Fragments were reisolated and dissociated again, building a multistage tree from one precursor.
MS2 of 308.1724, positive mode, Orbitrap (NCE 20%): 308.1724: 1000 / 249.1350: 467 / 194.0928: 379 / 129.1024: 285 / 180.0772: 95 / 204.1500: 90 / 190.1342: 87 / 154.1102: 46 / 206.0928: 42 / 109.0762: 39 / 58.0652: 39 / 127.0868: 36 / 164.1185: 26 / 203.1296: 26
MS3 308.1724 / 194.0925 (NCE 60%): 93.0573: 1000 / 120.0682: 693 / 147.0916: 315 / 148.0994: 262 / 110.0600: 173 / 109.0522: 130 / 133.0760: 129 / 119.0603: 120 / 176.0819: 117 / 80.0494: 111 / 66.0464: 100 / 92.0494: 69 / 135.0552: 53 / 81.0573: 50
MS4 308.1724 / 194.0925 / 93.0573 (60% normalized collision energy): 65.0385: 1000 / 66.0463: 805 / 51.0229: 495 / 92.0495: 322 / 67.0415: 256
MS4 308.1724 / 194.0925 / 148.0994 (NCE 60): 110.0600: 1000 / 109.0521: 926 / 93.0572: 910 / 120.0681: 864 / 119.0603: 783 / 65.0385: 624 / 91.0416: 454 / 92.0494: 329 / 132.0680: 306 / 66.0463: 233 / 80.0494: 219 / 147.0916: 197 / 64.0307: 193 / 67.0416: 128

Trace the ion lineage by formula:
C14H22N5O3+, minus C5H10N2O gives C9H12N3O2+, minus C3H5N2O2 gives C6H7N+
C14H22N5O3+, minus C5H10N2O gives C9H12N3O2+, minus NO2 gives C9H12N2+
{"adduct": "[M+H]+", "formula": "C14H21N5O3", "smiles": "CNC(=O)CN1CCCN(c2nccc(C)c2[N+](=O)[O-])CC1"}
